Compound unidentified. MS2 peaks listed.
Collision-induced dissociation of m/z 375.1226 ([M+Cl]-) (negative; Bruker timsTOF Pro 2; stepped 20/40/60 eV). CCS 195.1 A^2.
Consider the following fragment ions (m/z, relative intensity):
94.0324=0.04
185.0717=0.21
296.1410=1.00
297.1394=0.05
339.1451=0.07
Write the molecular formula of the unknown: C18H20N4O3. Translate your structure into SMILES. c1(Oc2ccncc2)cccc(NC(=O)C2CCCN(C(N)=O)C2)c1.
